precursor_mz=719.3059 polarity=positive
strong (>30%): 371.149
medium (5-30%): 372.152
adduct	[2M+Na]+
neutral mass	348.1586
formula	C20H20N4O2
fragments	371.149 C20H20N4NaO2+
instrument	Bruker timsTOF Pro 2
collision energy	20 eV
ccs	274.4
